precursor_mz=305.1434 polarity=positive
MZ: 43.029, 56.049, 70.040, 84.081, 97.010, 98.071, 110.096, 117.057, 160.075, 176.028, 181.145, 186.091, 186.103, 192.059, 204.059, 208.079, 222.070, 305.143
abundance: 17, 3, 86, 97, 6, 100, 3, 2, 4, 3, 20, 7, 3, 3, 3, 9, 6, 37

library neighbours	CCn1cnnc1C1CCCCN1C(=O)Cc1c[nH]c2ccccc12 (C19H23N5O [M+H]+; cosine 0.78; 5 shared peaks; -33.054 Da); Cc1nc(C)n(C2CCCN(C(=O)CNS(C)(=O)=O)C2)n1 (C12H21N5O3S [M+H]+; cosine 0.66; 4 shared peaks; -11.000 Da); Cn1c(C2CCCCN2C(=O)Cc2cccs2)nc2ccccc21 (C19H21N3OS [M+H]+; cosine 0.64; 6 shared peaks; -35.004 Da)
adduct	[M+H]+
neutral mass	304.1358
candidate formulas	C10H23F2N2O4P (-0.7 ppm), C15H26ClO2P (+0.8 ppm), C15H20N4OS (+1.1 ppm), C13H22FN2O3P (+3.0 ppm), C12H18F6N2 (-4.3 ppm); 16 CHNOPSFCl formulas within 5 ppm
formula	C15H20N4OS
diagnostic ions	84.081 = tetrahydropyridinium (piperidine type)
groups	amide, piperidine, thiophene
smiles	CCn1cnnc1C1CCCCN1C(=O)Cc1ccsc1
name	1-[2-(4-ETHYL-4H-1,2,4-TRIAZOL-3-YL)PIPERIDIN-1-YL]-2-(THIOPHEN-3-YL)ETHAN-1-ONE
instrument	Orbitrap ID-X, MSn scans merged into one pseudo-MS2
collision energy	stepped or merged NCE 20/30/40/45/60
